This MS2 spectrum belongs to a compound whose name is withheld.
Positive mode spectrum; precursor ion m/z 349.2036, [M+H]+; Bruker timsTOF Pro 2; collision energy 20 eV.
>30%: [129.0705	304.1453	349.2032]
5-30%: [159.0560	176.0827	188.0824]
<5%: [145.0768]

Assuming [M+H]+, subtracting the adduct gives 349.2036 - 1.0073 = 348.1963 Da for the neutral.
Candidates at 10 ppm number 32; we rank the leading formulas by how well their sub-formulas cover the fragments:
C21H24N4O +3.8 ppm, 100%
C14H21FN10 +8.2 ppm, 78%
C18H25FN4O2 +0.5 ppm, 67%
C18H28N4OS -5.9 ppm, 67%
C9H27F2N8O2P +0.2 ppm, 57%
m/z 159.0560 fits C21H24N4O (as C9H7N2O+) and rules out C14H21FN10.
Given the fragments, C21H24N4O is the most plausible formula (+3.8 ppm; RDBE 12).
Fragment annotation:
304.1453 C19H18N3O+, loss of dimethylamine or ethylamine (C2H7N)
188.0824 C10H10N3O+, loss of C11H15N
176.0827 C9H10N3O+, loss of C12H15N
159.0560 C9H7N2O+, loss of C12H18N2
129.0705 C10H9+, loss of C11H16N4O
Bond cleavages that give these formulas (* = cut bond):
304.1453 *C1(CNC(=O)c2cccc3[nH]c(C)nc23)Cc2ccccc2C1
188.0824 *CNC(=O)c1cccc2[nH]c(C)nc12
176.0827 *NC(=O)c1cccc2[nH]c(C)nc12
159.0560 *C(=O)c1cccc2[nH]c(C)nc12
In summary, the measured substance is Cc1nc2c(C(=O)NCC3(N(C)C)Cc4ccccc4C3)cccc2[nH]1, of composition C21H24N4O.
